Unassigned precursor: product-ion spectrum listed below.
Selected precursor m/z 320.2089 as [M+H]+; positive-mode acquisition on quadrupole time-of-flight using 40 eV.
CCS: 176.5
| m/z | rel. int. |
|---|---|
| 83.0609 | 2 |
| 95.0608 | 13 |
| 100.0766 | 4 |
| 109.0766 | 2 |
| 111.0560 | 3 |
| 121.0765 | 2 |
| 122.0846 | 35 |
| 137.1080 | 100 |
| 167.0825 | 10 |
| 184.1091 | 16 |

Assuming [M+H]+, subtracting the adduct gives 320.2089 - 1.0073 = 319.2016 Da for the neutral.
Even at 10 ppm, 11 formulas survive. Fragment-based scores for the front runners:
C13H26FN5O3 -1.1 ppm, 99%
C16H25N5O2 +2.5 ppm, 100%
C14H30N3O3P -2.7 ppm, 99%
C11H26ClN9 +5.2 ppm, 95%
C13H29N5O2S -8.1 ppm, 94%
In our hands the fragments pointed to C16H25N5O2: +2.5 ppm, RDBE 7.
Subformula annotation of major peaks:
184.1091 C8H14N3O2+, loss of C8H12N2
167.0825 C8H11N2O2+, loss of C8H15N3
137.1080 C8H13N2+, loss of C8H13N3O2
122.0846 C7H10N2+, loss of C9H16N3O2
95.0608 C5H7N2+, loss of C11H19N3O2
Here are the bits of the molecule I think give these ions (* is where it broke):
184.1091 *NCC1CCC(c2nc(C)no2)O1
167.0825 *CC1CCC(c2nc(C)no2)O1
137.1080 *Cc1c[nH]nc1C(C)(C)C
122.0846 *c1c[nH]nc1C(C)(C)C
Identified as N(Cc1c[nH]nc1C(C)(C)C)CC1CCC(c2nc(C)no2)O1 (molecular formula C16H25N5O2).
